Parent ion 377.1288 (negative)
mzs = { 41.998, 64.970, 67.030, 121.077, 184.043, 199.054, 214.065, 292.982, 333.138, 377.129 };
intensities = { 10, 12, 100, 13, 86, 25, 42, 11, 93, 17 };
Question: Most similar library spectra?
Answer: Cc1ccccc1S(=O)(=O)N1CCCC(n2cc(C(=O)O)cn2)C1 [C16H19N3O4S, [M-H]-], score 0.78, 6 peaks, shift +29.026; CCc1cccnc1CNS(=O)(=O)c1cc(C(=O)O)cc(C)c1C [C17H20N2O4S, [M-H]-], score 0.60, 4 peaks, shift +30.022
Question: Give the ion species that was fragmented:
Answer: [M-H]-
Question: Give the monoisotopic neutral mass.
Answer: 378.1362
Question: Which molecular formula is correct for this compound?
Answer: C17H22N4O4S
Question: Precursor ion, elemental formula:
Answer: C17H21N4O4S-
Question: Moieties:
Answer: carboxylic acid, aniline nitrogen, sulfonamide, benzene ring, piperidine, pyrazole
Question: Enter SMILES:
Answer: CN(C)c1cccc(S(=O)(=O)N2CCCC(n3cc(C(=O)O)cn3)C2)c1
Question: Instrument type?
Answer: Orbitrap ID-X
Question: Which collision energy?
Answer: NCE 30
